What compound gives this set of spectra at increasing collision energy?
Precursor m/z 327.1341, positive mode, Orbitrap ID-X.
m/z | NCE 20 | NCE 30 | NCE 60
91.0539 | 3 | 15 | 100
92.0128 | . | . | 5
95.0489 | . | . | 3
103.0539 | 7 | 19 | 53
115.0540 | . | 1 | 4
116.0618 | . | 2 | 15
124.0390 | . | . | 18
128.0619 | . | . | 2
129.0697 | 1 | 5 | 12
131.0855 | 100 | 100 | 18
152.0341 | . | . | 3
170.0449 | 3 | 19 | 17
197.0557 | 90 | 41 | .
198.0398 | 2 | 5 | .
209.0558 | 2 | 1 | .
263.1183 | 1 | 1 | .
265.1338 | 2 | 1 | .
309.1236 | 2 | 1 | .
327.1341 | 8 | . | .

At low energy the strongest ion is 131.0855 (C10H11+), but at high energy 91.0539 (C7H7+) outgrows it.
Question: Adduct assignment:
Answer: [M+H]+
Question: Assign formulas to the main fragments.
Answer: 197.0557 C8H9N2O4+; 131.0855 C10H11+; 129.0697 C10H9+; 124.0390 C6H6NO2+; 116.0618 C9H8+; 103.0539 C8H7+; 91.0539 C7H7+
Question: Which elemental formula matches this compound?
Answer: C18H18N2O4
Question: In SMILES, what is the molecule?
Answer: COc1cc(C(=O)O)nc(C(=O)NCC2(c3ccccc3)CC2)c1
